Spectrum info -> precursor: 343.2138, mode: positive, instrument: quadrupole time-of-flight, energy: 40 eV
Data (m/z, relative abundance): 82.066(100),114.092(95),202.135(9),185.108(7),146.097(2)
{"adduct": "[M+H]+", "formula": "C19H26N4O2", "smiles": "CCc1c(NC(=O)C2CC(OC)CN2C)cnn1-c1ccccc1C"}
